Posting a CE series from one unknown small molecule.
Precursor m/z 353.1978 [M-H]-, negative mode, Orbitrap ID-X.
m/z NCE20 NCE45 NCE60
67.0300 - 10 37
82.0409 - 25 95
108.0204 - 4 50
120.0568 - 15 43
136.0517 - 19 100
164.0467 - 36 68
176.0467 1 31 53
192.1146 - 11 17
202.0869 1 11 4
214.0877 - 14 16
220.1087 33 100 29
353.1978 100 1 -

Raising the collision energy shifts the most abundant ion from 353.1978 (C20H25N4O2-) to 136.0517 (C6H6N3O-).
MS2 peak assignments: 220.1087 C11H14N3O2-; 214.0877 C13H12NO2-; 202.0869 C12H12NO2-; 192.1146 C10H14N3O-; 176.0467 C8H6N3O2-; 164.0467 C7H6N3O2-; 136.0517 C6H6N3O-; 120.0568 C6H6N3-
Determine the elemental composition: C20H26N4O2
Structure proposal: Cc1cccc(N2CC(C(=O)Nc3ccnn3C(C)(C)C)CC2=O)c1C
